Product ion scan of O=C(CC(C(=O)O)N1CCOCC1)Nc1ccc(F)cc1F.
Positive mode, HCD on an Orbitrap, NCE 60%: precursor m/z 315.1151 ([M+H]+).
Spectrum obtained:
strong (> 30 %) at m/z 144.0651 [C6H10NO3+].
medium (5–30 %) at m/z 45.0333 [C2H5O+],126.0545 [C6H8NO2+],100.0389 [C4H6NO2+],70.0647 [C4H8N+],114.0909 [C6H12NO+],98.0596 [C5H8NO+].
weak (≤ 5 %) at m/z 68.0491 [C4H6N+],85.0518 [C4H7NO+],54.0336 [C3H4N+],128.0302 [C6H4F2N+],140.0701 [C7H10NO2+].
